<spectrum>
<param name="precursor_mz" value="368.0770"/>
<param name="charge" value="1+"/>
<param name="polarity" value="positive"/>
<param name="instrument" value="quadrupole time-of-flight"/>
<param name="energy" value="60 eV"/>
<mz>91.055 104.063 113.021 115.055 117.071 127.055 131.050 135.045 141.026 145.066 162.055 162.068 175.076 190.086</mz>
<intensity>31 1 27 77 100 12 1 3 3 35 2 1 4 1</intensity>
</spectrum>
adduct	[M+H]+
neutral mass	367.0690
precursor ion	C17H16F2NO4S+
formula	C17H15F2NO4S
rdbe	10
smiles	O=S(=O)(c1cc(F)cc(F)c1)N1CCCC1c1ccc2c(c1)OCO2
